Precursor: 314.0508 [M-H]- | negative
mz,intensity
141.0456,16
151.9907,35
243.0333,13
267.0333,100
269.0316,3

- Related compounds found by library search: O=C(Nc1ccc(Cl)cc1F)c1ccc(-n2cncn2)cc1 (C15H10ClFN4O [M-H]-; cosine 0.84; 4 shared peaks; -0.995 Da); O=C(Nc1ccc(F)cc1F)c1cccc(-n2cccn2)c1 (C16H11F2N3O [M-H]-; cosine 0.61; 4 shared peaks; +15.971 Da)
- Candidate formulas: C16H11ClFN3O (+1.9 ppm), C11H20Cl2NO3P (+7.3 ppm), C9H7F6N5O (+8.2 ppm), C11H13F4NO3S (+9.0 ppm), C9H16ClFN3O4P (+9.5 ppm); 61 CHNOPSFCl formulas within 10 ppm
- Elemental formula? C16H11ClFN3O
- Assign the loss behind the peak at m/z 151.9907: C9H7FN2
- Structure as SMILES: O=C(Nc1ccc(Cl)cc1F)c1ccc(-n2cccn2)cc1
- Instrument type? Bruker timsTOF Pro 2
- CE: 40 eV
- CCS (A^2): 172.7
